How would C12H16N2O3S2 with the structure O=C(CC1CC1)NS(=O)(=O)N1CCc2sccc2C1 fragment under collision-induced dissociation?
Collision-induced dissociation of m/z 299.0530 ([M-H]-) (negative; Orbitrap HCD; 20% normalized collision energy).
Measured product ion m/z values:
```
77.9650 : 9 = NO2S-
79.9807 : 4 = H2NO2S-
98.0606 : 11 = C5H8NO-
217.0103 : 12 = C7H9N2O2S2-
299.0523 : 100 = C12H15N2O3S2-
```
